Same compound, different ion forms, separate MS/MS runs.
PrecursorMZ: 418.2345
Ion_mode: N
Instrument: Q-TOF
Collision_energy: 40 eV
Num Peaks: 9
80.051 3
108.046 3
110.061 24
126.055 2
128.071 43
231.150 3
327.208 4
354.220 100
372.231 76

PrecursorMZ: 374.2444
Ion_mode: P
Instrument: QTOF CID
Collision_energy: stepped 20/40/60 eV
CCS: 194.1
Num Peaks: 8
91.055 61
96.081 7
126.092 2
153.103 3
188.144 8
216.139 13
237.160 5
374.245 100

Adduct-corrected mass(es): 373.2363 from 418.2345 as [M+HCOO]-, 373.2371 from 374.2444 as [M+H]+.
Q: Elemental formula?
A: C21H31N3O3
Q: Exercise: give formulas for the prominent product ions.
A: from the [M+H]+ precursor, 237.160 C13H21N2O2+; 216.139 C14H18NO+; 188.144 C13H18N+; 96.081 C6H10N+; 91.055 C7H7+
Q: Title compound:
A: 1-benzyl-N-[(4-carbamoyloxan-4-yl)methyl]-4-methylpiperidine-4-carboxamide
Q: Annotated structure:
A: c1cccc(CN2CCC(C)(C(=O)NCC3(C(N)=O)CCOCC3)CC2)c1
